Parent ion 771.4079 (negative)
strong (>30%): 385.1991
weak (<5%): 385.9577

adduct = [2M-H]-
neutral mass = 386.2066
formula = C19H26N6O3
precursor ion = C38H51N12O6-
fragments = 385.1991 C19H25N6O3-
instrument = Bruker timsTOF Pro 2
collision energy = 40 eV
